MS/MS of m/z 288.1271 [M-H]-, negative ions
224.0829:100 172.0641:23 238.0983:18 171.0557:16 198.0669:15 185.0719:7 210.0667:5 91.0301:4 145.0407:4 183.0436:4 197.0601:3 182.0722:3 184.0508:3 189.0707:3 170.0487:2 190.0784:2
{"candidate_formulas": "C6H18ClF2N9 (+0.7 ppm), C14H16FN5O (+1.7 ppm), C11H22F3NO2S (+7.1 ppm), C10H22ClF2N3O2 (-8.6 ppm); 22 CHNOPSFCl formulas within 10 ppm", "formula": "C14H16FN5O", "smiles": "C1CC1c1nnnn1-c1ccc(F)c(NC(=O)C(C)C)c1", "instrument": "Bruker timsTOF Pro 2", "collision_energy": "40 eV"}
